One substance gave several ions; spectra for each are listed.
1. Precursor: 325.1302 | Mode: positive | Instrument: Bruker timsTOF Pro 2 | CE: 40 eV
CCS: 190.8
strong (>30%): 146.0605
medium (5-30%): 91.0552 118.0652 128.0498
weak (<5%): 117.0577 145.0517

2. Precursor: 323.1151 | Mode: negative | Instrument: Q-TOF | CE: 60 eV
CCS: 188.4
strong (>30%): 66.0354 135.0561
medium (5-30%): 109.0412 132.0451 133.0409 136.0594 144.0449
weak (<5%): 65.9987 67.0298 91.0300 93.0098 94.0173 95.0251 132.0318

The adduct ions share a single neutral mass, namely 324.1229 from 325.1302 as [M+H]+; 324.1224 from 323.1151 as [M-H]-.
- Candidate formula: C17H16N4O3
- Assigned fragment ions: from the [M-H]- precursor, 144.0449 C9H6NO-, 135.0561 C7H7N2O-, 133.0409 C7H5N2O-, 132.0451 C8H6NO-, 109.0412 C5H5N2O-
- Please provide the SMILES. c12ccc(CNC(=O)c3cc(=O)[nH]c(C4CC4)n3)cc1CNC2=O
